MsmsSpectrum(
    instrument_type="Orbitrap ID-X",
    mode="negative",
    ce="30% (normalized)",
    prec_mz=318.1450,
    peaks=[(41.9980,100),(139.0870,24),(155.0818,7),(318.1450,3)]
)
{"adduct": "[M-H]-", "candidate_formulas": "C11H22ClN7O2 (-0.2 ppm), C10H22N7O3P (+0.3 ppm), C11H21F4N3O3 (+1.2 ppm), C17H22FN3S (+1.3 ppm), C16H21N3O4 (-2.9 ppm); 15 CHNOPSFCl formulas within 5 ppm", "formula": "C16H21N3O4", "fragments": "41.9980 CNO-", "smiles": "CCC(CC)C(=O)Nc1nonc1-c1ccc(OC)c(OC)c1", "name": "N-[4-(3,4-dimethoxyphenyl)-1,2,5-oxadiazol-3-yl]-2-ethylbutanamide"}
